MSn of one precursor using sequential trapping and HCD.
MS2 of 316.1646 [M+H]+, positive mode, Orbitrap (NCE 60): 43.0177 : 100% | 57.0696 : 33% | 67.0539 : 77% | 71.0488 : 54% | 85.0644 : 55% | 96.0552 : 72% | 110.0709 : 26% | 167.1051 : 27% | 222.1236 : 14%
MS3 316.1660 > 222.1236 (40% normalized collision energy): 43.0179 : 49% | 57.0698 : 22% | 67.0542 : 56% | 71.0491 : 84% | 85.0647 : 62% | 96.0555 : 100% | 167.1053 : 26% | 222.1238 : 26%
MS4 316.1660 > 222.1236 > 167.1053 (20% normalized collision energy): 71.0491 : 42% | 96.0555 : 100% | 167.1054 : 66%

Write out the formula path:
C17H22N3O3+ -(C6H6O)-> C11H16N3O2+ -(C3H3O)-> C8H13N3O+
Give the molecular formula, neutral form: C17H21N3O3
Write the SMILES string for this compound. C(=O)(Nc1cnn(CC2CCCO2)c1)C(C)Oc1ccccc1
